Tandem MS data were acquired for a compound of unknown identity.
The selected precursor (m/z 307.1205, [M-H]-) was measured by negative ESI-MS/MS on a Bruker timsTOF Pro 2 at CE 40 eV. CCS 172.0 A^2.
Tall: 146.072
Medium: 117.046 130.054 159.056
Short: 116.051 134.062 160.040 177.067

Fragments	177.067 C9H9N2O2-; 160.040 C9H6NO2-; 159.056 C9H7N2O-; 146.072 C8H8N3-; 130.054 C8H6N2-; 117.046 C7H5N2-; 116.051 C8H6N-
Formula	C17H16N4O2
Smiles	c1ccc2[nH]c(CNC(=O)CNC(=O)c3ccccc3)nc2c1
